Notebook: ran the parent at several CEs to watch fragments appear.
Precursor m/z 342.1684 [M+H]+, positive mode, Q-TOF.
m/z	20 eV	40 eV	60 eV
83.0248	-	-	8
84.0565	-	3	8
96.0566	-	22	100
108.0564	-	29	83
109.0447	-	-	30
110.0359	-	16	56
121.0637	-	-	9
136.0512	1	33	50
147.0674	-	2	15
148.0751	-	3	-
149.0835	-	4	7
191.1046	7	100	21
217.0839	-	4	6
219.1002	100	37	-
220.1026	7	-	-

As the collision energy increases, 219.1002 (C9H11N6O+) gives way to 96.0566 (C4H6N3+) as the dominant ion.
1. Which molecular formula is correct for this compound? C16H19N7O2
2. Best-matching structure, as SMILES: COc1ccccc1NC(=O)c1c(C)n[nH]c1NCc1cnn(C)n1
